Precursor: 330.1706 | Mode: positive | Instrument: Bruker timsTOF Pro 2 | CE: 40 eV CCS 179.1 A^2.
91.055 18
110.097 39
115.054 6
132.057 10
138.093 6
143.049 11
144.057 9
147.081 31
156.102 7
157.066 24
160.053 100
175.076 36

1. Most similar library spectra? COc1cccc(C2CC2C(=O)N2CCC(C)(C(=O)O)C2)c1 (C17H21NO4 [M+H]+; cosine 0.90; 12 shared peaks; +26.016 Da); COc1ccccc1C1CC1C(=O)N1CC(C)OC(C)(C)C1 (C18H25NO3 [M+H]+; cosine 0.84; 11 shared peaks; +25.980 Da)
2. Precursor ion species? [M+H]+
3. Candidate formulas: C12H23N7O2S (-0.2 ppm), C19H23NO4 (+1.9 ppm), C9H25Cl2N9 (+7.1 ppm), C16H27NO4S (-8.4 ppm); 35 CHNOPSFCl formulas within 10 ppm
4. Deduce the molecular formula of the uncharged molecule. C19H23NO4
5. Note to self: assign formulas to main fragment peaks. 175.076 C11H11O2+; 160.053 C10H8O2+; 110.097 C7H12N+
6. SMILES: C1(C(=O)N2CCC3(C(=O)O)CCCC23)CC1c1ccc(OC)cc1
